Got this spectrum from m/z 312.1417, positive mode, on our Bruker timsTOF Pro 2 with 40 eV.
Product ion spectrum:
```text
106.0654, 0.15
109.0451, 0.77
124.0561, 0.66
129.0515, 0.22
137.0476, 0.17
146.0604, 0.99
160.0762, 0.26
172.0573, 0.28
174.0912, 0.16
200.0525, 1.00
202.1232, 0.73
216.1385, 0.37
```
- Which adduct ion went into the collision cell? [M+H]+
- PRECURSOR_FORMULA: C16H20F2NO3+
- Can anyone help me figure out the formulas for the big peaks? 216.1385 C14H18NO+, 200.0525 C9H8F2NO2+, 172.0573 C8H8F2NO+, 146.0604 C9H8NO+, 137.0476 C7H7NO2+, 129.0515 C7H7F2+, 124.0561 C7H7FN+, 109.0451 C7H6F+
- Which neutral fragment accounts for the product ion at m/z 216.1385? C2H2F2O2
- State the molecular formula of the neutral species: C16H19F2NO3
- What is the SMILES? C(C)C1(CC)CC(=O)N(c2cccc(OC(F)F)c2C)C1=O
